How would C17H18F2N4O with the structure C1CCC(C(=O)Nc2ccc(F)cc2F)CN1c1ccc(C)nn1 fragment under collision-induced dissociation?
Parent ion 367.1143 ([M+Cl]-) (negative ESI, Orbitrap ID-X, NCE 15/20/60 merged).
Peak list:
Tall, > 30 %: 190.067 / 331.138
Medium, 5–30 %: 134.072 / 136.020 / 367.113
